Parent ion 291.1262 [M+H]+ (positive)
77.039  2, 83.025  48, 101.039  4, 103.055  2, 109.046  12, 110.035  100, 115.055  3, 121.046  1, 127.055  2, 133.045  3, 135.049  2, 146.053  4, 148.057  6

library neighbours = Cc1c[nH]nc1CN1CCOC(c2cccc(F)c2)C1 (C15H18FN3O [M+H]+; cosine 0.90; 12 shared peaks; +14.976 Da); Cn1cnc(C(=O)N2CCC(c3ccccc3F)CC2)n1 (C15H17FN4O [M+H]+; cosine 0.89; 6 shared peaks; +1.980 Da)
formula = C14H15FN4O2
fragments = 148.057 C9H7FN+; 110.035 C4H4N3O+; 109.046 C7H6F+
groups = amide, benzene ring, morpholine, aryl fluoride
smiles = Cn1ncc(C(=O)N2CCOC(c3ccccc3F)C2)n1
name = 2-(2-fluorophenyl)-4-(2-methyl-2H-1,2,3-triazole-4-carbonyl)morpholine
instrument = Bruker timsTOF Pro 2
collision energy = 60 eV
ccs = 162.9
